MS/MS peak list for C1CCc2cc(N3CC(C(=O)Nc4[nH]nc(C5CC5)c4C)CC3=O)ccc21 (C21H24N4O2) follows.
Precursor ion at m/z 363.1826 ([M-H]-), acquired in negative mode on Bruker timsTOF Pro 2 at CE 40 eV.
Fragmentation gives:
<peaks>
230.0937 / 13 C12H12N3O2-
226.0879 / 19 C14H12NO2-
218.0938 / 100 C11H12N3O2-
214.0876 / 4 C13H12NO2-
204.1141 / 5 C11H14N3O-
190.0988 / 45 C10H12N3O-
186.0910 / 5 C12H12NO-
174.1037 / 22 C10H12N3-
172.0888 / 6 C10H10N3-
162.0676 / 26 C8H8N3O-
136.0880 / 43 C7H10N3-
132.0818 / 7 C9H10N-
</peaks>
Collision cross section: 204.7
